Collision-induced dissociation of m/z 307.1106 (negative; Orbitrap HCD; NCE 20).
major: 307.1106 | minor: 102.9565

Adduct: [M-H]-
Neutral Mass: 308.1179
Formula: C17H21ClO3
Rdbe: 7
